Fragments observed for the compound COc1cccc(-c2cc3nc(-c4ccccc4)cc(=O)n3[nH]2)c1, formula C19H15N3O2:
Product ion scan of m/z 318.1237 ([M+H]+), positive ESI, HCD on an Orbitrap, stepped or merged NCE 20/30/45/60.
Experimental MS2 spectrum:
# MZ, height (%), ion
95.0490, 3, C6H7O+
103.0540, 8, 
108.0568, 4, C7H8O+
145.0647, 2, 
146.0598, 10, 
173.0710, 15, 
206.0839, 6, 
207.0915, 26, 
233.0950, 4, 
246.0922, 2, 
261.0897, 5, 
274.0975, 2, C17H12N3O+
275.1055, 13, 
276.1135, 15, C17H14N3O+
318.1235, 100, C19H16N3O2+
